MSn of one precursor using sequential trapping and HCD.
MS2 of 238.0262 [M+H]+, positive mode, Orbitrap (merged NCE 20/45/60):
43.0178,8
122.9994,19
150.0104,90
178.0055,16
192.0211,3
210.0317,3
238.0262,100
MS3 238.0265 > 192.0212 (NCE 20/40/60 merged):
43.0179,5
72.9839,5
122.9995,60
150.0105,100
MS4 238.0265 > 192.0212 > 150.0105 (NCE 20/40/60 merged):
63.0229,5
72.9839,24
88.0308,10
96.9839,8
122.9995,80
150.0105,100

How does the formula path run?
C11H9ClNO3+ -(CH2O2)-> C10H7ClNO+ -(C2H2O)-> C8H5ClN+
- Best-fit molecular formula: C11H8ClNO3
- Deduced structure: Cc1oc(-c2ccc(Cl)cc2)nc1C(=O)O
